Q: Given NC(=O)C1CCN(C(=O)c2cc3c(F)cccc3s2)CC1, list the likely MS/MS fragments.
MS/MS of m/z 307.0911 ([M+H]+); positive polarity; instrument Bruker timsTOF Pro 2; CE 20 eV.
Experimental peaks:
307.0911  507
292.0627  20
290.0652  393
264.0646  28
262.0700  451
178.9966  1000
155.0815  36
127.0870  22
112.0756  25
Ion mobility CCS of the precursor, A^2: 168.1
